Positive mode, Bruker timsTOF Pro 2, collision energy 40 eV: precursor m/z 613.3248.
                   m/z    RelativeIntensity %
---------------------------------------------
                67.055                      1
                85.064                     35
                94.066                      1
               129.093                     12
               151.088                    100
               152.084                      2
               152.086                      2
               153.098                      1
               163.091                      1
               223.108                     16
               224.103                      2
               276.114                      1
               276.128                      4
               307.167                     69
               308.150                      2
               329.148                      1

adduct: [2M+H]+
formula: C16H22N2O4
smiles: CNC(=O)c1ccc(NC(=O)C(C)OCC2CCCO2)cc1
name: N-methyl-4-{2-[(oxolan-2-yl)methoxy]propanamido}benzamide
